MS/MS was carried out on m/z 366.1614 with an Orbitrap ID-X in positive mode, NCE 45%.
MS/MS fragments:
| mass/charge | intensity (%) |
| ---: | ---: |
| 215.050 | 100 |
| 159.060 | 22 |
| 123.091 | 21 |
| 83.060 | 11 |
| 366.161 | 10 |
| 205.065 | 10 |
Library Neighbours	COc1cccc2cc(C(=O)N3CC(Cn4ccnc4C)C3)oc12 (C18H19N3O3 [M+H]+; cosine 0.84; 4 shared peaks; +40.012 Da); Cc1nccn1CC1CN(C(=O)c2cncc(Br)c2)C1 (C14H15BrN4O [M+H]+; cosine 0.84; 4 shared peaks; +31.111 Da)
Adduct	[M+H]+
Formula	C21H20FN3O2
Fragments	215.050 C13H8FO2+; 159.060 C11H8F+; 123.091 C7H11N2+
Smiles	Cc1nccn1CC1CN(C(=O)c2cccc(Oc3ccc(F)cc3)c2)C1
